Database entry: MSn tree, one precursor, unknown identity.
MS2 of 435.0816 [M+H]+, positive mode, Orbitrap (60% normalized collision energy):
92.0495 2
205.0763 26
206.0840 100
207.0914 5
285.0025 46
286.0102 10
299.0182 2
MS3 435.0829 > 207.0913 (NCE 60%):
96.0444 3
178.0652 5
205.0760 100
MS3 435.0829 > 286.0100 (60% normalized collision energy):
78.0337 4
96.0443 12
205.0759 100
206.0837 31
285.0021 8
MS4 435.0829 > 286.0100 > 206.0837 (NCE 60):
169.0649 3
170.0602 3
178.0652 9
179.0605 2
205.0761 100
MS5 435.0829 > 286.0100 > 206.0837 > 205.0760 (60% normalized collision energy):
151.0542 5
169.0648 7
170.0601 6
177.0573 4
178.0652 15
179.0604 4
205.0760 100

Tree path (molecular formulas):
C22H20BrN4O+ -(C8H9BrN2O)-> C14H11N2+
C22H20BrN4O+ -(C8H9N2O)-> C14H11BrN2+ -(BrH)-> C14H10N2+ -(H)-> C14H9N2+
Which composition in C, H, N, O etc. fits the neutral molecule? C22H19BrN4O
Name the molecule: 3-[2-(4-BROMOPHENYL)IMIDAZO[1,2-A]PYRIDIN-3-YL]-N-[(PYRIDIN-3-YL)METHYL]PROPANAMIDE
Enter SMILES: O=C(CCc1c(-c2ccc(Br)cc2)nc2ccccn12)NCc1cccnc1
